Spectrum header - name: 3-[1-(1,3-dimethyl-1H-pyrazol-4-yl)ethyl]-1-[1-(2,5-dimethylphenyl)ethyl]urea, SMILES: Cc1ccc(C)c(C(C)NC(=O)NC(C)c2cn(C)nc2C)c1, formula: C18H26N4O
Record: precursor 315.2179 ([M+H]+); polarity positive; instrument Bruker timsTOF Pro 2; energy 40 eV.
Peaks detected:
dominant, above 30% of base peak at m/z 123.093 [C7H11N2+].
intermediate, 5-30% at m/z 97.077 [C5H9N2+], 133.102 [C10H13+], 166.098 [C8H12N3O+].
minor, below 5% at m/z 82.066.
